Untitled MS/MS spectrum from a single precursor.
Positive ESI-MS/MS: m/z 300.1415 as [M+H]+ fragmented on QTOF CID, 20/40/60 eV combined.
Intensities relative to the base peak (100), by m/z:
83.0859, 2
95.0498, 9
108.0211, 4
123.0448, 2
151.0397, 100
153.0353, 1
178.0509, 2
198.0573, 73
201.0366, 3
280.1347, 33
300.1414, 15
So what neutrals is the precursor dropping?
FH (hydrogen fluoride) to 280.1347
Which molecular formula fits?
C15H19F2NO3
Output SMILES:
c1(OC)ccc(C(=O)NCC2(C)CCC2)c(OC(F)F)c1
